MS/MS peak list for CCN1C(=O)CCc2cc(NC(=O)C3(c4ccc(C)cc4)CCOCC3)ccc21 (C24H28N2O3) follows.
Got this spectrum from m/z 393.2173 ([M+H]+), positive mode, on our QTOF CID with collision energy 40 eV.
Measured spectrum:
abundant, above 30% of base peak: m/z 393.2177
less abundant, 5-30%: m/z 105.0707; 117.0707; 131.0863; 145.1021; 175.1128; 190.1110; 320.1527; 365.1873
low abundance, below 5%: m/z 119.0865; 147.0812; 157.1019; 162.0798; 189.0670; 191.1185; 351.2074
Collision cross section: 209.8
